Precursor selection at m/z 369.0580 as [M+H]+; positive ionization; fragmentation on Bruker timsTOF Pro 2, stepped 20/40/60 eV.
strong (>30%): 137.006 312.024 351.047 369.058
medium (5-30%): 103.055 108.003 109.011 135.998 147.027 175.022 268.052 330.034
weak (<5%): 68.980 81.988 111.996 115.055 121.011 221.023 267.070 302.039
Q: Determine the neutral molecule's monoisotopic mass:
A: 368.0499
Q: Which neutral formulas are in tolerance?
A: C18H13ClN4OS (+2.3 ppm), C12H20ClF3O3S2 (+3.5 ppm), C16H15ClFN2O3P (+3.9 ppm), C9H9F4N8O2P (-4.1 ppm), C26H8O3 (+9.2 ppm); 180 CHNOPSFCl formulas within 10 ppm
Q: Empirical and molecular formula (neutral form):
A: C18H13ClN4OS
Q: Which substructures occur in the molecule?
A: amide; thioether; benzene ring; pyridine; pyrazole; aryl chloride; alkyne
Q: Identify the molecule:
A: N-[1-(3-chloropyridin-2-yl)-1H-pyrazol-3-yl]-3-(prop-2-yn-1-ylsulfanyl)benzamide
Q: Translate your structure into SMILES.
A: C#CCSc1cccc(C(=O)Nc2ccn(-c3ncccc3Cl)n2)c1
